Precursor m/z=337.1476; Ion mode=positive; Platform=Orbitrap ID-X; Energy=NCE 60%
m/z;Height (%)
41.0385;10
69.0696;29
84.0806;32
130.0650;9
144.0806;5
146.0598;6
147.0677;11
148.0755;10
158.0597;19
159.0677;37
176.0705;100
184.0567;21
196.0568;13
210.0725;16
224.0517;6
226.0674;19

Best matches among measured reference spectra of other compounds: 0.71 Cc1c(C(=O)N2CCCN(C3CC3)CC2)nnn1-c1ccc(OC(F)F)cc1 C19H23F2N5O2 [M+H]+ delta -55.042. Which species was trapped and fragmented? [M+H]+. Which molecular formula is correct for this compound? C16H18F2N4O2. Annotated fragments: 84.0806 C5H10N+, 69.0696 C5H9+, 41.0385 C3H5+. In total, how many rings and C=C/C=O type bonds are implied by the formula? 9. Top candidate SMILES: Cc1c(C(=O)N2CCCCC2)nnn1-c1ccc(OC(F)F)cc1.
